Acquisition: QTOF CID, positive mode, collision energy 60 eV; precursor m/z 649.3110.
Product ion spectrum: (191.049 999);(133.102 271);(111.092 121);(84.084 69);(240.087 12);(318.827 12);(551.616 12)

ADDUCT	[2M+H]+
PRECURSOR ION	C32H49N4O6S2+
FORMULA	C16H24N2O3S
RDBE	6
GROUPS	lactam; sulfonamide; benzene ring
NAME	2,3,5,6-tetramethyl-N-(2-oxoazepan-3-yl)benzene-1-sulfonamide
SMILES	Cc1cc(C)c(C)c(S(=O)(=O)NC2CCCCNC2=O)c1C
